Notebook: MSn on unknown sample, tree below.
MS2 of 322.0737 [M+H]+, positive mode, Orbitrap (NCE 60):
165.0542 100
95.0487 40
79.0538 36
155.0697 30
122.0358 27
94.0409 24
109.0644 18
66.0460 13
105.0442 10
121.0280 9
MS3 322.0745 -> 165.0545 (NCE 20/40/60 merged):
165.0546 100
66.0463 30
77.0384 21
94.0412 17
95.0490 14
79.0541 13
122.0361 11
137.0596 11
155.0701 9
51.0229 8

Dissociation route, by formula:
C15H16NO5S+ -(C6H7NO2S)-> C9H9O3+
Question: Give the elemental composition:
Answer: C15H15NO5S
Question: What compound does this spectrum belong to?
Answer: methyl 3-[(3,4-dimethoxybenzoyl)amino]-2-thiophenecarboxylate
Question: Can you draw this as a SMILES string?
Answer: COC(=O)c1sccc1NC(=O)c1ccc(OC)c(OC)c1
